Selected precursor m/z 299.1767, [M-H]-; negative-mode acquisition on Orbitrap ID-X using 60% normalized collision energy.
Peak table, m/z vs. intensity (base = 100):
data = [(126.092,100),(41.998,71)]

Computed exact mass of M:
300.1838
Give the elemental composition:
C18H24N2O2
Key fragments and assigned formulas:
126.092 C7H12NO-; 41.998 CNO-
Diagnostic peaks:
41.998 = cyanate
Best-matching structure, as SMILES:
Cc1ccc(N2CC(NC(=O)C3CCCCC3)CC2=O)cc1
